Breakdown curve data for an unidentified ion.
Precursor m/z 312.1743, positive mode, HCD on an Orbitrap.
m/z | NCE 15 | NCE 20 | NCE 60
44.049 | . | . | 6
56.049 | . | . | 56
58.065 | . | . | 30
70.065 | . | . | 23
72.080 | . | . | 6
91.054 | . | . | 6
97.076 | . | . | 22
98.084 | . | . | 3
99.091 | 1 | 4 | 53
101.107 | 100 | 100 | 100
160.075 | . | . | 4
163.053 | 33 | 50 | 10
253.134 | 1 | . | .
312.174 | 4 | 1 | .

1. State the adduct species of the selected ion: [M+H]+
2. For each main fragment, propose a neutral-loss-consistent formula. 163.053 C5H11N2O2S+, 101.107 C5H13N2+, 99.091 C5H11N2+, 97.076 C5H9N2+, 70.065 C4H8N+, 58.065 C3H8N+, 56.049 C3H6N+
3. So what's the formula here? C15H25N3O2S
4. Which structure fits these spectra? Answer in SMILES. CCC(CNS(=O)(=O)N1CCN(C)CC1)c1ccccc1
